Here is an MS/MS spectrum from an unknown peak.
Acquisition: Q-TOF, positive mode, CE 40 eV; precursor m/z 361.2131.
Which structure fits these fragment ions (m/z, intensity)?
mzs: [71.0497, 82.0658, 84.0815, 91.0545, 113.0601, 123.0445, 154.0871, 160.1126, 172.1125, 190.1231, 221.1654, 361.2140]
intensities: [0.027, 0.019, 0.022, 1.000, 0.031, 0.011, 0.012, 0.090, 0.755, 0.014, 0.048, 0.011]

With [M+H]+ as the ion type, we get M = 361.2131 - 1.0073 = 360.2058.
Formula: C20H28N2O4, +2.5 ppm, RDBE 8 (one of 40 candidates at 10 ppm).
Major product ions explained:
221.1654 C13H21N2O+, loss of C7H8O3
172.1125 C12H14N+, loss of C8H15NO4
160.1126 C11H14N+, loss of C9H15NO4
113.0601 C6H9O2+, loss of C14H20N2O2
91.0545 C7H7+, loss of C13H22N2O4; benzyl/tropylium
Output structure CN(CC1(O)CCN(Cc2ccccc2)C1)C(=O)CC1(CC(=O)O)CC1, formula C20H28N2O4.
